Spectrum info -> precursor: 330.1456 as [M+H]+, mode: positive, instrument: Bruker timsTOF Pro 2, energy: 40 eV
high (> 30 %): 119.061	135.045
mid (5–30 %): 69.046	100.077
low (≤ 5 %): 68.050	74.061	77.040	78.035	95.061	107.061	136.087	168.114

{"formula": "C17H19N3O4", "smiles": "COC1CC(c2ncc[nH]2)N(C(=O)Cc2ccc3c(c2)OCO3)C1", "name": "2-(1,3-dioxaindan-5-yl)-1-[(4R)-2-(1H-imidazol-2-yl)-4-methoxypyrrolidin-1-yl]ethan-1-one"}
